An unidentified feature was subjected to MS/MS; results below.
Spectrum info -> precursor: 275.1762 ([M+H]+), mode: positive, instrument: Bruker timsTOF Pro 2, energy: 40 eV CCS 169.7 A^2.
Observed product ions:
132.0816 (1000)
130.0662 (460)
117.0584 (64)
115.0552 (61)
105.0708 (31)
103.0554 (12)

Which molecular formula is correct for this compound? C16H22N2O2
Putative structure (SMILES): O=C(NCC1CCOCC1)C1Cc2ccccc2CN1
